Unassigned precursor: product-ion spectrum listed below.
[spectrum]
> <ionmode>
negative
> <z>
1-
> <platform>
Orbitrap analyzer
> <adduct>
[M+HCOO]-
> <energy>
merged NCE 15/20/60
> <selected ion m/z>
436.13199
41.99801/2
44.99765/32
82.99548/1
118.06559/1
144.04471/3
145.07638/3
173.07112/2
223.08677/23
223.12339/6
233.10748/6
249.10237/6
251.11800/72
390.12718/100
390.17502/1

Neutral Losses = CH2O2 (formic acid from the adduct) to 390.12718
Formula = C22H21N3O2S
Rdbe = 14
Groups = amide; urea; benzene ring; thiophene
Smiles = O=C(NCc1cccs1)Nc1ccc2c(c1)N(C(=O)c1ccccc1)CCC2
